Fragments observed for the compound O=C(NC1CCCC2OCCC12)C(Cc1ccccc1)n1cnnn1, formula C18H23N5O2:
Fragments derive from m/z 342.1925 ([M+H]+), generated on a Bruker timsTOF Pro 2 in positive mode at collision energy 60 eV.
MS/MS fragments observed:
**major, over 30%** 77.040 [C6H5+]	79.055 [C6H7+]	81.070 [C6H9+]	91.055 [C7H7+]	93.070 [C7H9+]	103.055 [C8H7+]	105.071 [C8H9+]	120.082 [C8H10N+]	128.050 [C9H6N+]
**moderate, 5 to 30%** 95.087 [C7H11+]	107.085 [C8H11+]	145.075
